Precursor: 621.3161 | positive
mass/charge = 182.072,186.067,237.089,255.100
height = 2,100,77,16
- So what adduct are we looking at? [2M+H]+
- Provide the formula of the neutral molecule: C16H18N6O
- Enter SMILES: CC(C)(C)n1cnc(C(=O)Nc2ccccc2-c2cc[nH]n2)n1
- Name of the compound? 1-tert-butyl-N-[2-(1H-pyrazol-3-yl)phenyl]-1H-1,2,4-triazole-3-carboxamide
- Instrument: Bruker timsTOF Pro 2
- Collision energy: 60 eV
- CCS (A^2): 243.6
